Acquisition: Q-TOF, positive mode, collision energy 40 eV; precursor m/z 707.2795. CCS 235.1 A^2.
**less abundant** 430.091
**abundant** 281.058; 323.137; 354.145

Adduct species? [2M+H]+. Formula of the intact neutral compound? C17H18F3N3O2.
